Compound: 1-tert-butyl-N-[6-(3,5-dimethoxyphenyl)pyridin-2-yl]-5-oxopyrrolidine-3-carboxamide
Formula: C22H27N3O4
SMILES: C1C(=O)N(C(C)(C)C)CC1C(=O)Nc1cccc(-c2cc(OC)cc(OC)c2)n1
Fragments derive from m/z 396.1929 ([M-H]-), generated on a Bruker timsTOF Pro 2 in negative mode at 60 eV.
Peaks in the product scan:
above 30% of base peak: 184.0648 [C11H8N2O-], 213.0680 [C12H9N2O2-], 214.0747 [C12H10N2O2-]. 5-30%: 171.0560 [C10H7N2O-], 185.0722 [C11H9N2O-], 198.0437, 226.0390, 229.0984 [C13H13N2O2-], 241.0623 [C13H9N2O3-]. below 5%: 91.0306 [C5H3N2-], 126.0923 [C7H12NO-], 187.0633.
